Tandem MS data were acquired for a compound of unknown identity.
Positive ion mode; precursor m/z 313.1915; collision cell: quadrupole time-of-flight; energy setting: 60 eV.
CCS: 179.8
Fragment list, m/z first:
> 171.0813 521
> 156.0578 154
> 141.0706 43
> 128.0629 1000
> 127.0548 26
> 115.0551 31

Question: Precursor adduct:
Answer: [M+H]+
Question: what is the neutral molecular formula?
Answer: C19H24N2O2
Question: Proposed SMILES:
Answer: c1cc2cc(OC)ccc2cc1CN1CCCC(C(=O)NC)C1
